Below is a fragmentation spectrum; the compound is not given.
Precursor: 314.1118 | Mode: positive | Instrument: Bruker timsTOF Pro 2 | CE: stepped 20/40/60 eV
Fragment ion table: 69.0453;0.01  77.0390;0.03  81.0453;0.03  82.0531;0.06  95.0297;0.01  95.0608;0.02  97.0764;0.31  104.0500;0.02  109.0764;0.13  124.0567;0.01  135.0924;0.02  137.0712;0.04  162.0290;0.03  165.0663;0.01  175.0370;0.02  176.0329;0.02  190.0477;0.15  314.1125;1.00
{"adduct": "[M+H]+", "formula": "C14H14F3N3O2", "smiles": "c1cc(OC(F)(F)F)ccc1NC(=O)Cn1ccnc1CC"}
